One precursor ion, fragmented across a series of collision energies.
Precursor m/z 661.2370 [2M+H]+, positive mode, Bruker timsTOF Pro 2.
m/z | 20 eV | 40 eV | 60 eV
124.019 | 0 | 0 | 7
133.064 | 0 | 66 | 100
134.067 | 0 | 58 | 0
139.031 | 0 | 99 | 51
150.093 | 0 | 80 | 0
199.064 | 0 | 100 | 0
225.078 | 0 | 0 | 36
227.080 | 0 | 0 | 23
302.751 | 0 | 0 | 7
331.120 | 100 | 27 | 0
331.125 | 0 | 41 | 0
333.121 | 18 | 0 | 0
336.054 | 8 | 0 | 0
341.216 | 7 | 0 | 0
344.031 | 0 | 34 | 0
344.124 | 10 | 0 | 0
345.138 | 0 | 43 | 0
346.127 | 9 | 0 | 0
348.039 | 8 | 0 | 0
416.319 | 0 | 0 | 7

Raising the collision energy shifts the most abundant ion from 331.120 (C18H20ClN2O2+) to 133.064 (C9H9O+).
formula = C18H19ClN2O2
smiles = Cc1cc(CNC(=O)NC2c3ccccc3CC2O)ccc1Cl
